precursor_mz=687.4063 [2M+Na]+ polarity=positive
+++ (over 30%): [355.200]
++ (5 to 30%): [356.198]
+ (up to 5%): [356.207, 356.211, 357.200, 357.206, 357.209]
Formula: C19H28N2O3
Fragments: 355.200 C19H28N2NaO3+
Instrument: Bruker timsTOF Pro 2
Collision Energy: 20/40/60 eV combined
Ccs: 267.0
